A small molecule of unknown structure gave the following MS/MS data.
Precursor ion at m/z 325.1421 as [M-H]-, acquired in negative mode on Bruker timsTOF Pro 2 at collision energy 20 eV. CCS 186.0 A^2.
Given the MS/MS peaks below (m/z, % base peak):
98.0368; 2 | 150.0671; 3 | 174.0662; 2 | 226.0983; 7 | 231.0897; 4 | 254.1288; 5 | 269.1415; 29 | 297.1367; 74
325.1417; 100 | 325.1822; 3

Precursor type [M-H]-; M(neutral) = 325.1421 + 1.0073 = 326.1494 Da.
Of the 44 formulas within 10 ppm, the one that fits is C16H18N6O2 (+0.8 ppm, RDBE 11).
Reading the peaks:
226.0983 C13H12N3O-, loss of C3H5N3O
150.0671 C7H8N3O-, loss of C9H9N3O
Fragment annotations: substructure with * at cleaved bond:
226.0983 *CCCCN(*)Cc1cc(=O)n2ccccc2n1
150.0671 *CCCCC(*)c1nc(=O)[nH][nH]1
The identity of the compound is C1CCN(Cc2cc(=O)n3ccccc3n2)C(c2nc(=O)[nH][nH]2)C1, formula C16H18N6O2.
Stereochemistry: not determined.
